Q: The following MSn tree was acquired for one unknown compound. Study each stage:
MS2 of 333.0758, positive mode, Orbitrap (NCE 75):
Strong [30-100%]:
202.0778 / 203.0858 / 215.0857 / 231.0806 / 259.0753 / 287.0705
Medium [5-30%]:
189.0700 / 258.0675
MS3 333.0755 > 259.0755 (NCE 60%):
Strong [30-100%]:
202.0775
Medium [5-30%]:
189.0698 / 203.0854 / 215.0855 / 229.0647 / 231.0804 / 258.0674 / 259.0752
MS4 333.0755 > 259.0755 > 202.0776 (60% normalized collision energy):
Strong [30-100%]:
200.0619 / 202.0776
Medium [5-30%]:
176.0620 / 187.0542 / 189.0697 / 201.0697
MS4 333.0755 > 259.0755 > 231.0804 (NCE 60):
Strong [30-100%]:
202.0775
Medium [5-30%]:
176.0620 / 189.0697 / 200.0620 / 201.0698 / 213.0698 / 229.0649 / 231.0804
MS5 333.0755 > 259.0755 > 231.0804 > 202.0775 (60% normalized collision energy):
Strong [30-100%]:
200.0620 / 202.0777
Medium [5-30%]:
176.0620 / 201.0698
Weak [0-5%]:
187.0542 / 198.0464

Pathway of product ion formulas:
C20H13O5+ -(C2H2O3)-> C18H11O2+ -(CO)-> C17H11O+ -(CHO)-> C16H10+
- Identify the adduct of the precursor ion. [M+H]+
- Identify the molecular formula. C20H12O5
- Which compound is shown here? fluorescein
- Deduced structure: O=C1OC2(c3ccc(O)cc3Oc3cc(O)ccc32)c2ccccc21
